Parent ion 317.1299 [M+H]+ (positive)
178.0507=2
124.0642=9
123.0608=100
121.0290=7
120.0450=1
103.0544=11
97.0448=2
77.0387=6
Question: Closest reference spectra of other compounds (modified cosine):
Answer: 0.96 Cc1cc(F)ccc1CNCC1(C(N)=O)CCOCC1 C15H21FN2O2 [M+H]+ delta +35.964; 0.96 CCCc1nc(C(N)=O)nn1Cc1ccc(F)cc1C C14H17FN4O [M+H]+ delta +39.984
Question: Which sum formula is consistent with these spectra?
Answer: C17H17FN2O3
Question: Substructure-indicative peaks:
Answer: 77.0387 = phenyl
Question: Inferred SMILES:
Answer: N(Cc1ccc(C)c(F)c1)C(=O)c1ccc(OCC(N)=O)cc1
Question: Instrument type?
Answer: Bruker timsTOF Pro 2
Question: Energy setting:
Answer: 40 eV
Question: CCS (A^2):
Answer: 181.5
